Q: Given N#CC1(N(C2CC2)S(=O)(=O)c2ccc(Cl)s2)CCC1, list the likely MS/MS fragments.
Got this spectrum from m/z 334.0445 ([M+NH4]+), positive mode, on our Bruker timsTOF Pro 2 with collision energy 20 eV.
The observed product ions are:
strong (>30%): 110.0968 [C7H12N+] 290.0079 [C11H13ClNO2S2+]
medium (5-30%): 180.9183 [C4H2ClO2S2+] 317.0185 [C12H14ClN2O2S2+]
weak (<5%): 237.9766 [C7H9ClNO2S2+]
CCS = 173.4
